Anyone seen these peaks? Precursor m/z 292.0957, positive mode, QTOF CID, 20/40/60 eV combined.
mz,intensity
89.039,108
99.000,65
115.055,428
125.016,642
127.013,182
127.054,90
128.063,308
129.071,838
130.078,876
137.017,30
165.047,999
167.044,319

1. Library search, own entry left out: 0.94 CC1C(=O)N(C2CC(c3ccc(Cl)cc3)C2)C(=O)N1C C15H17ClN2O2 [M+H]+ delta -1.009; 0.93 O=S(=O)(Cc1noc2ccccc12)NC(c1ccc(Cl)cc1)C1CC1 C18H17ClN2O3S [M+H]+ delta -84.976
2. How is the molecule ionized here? [M+H]+
3. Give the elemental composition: C13H14ClN5O
4. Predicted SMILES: O=C(Cn1cnnn1)NC(c1ccc(Cl)cc1)C1CC1
